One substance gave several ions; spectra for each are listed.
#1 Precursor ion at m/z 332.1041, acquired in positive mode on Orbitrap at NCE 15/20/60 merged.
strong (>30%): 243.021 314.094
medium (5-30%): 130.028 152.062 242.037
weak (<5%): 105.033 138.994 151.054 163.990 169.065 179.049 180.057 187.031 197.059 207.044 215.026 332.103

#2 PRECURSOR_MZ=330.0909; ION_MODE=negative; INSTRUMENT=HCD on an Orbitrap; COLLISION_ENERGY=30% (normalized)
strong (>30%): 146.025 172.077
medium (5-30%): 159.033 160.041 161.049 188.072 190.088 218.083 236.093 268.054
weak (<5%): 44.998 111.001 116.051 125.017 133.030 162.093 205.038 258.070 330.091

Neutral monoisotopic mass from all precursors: 331.0968 from 332.1041 as [M+H]+, 331.0982 from 330.0909 as [M-H]-.
{"formula": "C18H18ClNO3", "fragments": "from the [M-H]- precursor, 218.083 C12H12NO3-, 190.088 C11H12NO2-, 188.072 C11H10NO2-, 172.077 C11H10NO-, 146.025 C8H4NO2-", "smiles": "c1cc(C(=O)c2ccccc2C(=O)NC(CC)CO)ccc1Cl"}
